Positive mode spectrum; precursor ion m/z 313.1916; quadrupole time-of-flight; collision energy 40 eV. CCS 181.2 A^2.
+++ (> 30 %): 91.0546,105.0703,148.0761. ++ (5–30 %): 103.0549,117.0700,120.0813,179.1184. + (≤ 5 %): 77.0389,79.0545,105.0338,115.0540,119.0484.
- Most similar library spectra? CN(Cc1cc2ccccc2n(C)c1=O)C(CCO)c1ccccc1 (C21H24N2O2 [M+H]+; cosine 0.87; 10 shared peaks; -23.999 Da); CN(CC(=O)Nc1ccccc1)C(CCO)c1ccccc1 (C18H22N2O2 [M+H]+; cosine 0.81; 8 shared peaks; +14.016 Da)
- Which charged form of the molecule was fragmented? [M+H]+
- Formulas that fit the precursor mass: C19H24N2O2 (+1.7 ppm), C9H22F2N8O2 (+3.0 ppm), C14H25ClN6 (+4.5 ppm), C14H24F4N2O (+5.9 ppm); 26 CHNOPSFCl formulas within 10 ppm
- Anyone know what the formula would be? C19H24N2O2
- Write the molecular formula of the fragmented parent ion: C19H25N2O2+
- Formula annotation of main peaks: 148.0761 C9H10NO+; 105.0703 C8H9+; 91.0546 C7H7+
- Which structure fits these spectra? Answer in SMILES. CNC(=O)c1ccc(CN(C)C(CCO)c2ccccc2)cc1
